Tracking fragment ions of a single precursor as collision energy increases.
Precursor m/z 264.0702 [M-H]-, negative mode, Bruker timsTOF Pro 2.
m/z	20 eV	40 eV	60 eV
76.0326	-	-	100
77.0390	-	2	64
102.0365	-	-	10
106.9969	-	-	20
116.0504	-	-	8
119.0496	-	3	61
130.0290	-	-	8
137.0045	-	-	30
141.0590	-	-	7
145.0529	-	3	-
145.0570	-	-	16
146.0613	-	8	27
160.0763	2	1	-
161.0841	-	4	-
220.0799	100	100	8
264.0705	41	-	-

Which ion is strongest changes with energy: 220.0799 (C12H14NOS-) at the low end, 76.0326 (C6H4-) at the high end.
1. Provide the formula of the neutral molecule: C13H15NO3S
2. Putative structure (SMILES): O=C(O)c1ccc(C(=O)N2CCCSCC2)cc1
3. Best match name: 4-(1,4-thiazepane-4-carbonyl)benzoic acid
